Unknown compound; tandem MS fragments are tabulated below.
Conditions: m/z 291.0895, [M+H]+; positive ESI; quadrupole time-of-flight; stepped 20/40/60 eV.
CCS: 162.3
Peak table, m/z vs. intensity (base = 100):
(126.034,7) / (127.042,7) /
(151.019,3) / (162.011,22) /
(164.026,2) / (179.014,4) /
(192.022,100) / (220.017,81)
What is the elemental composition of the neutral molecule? C15H15ClN2O2. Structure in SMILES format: c1cnc2c(OCC(=O)N3CCCC3)ccc(Cl)c2c1.
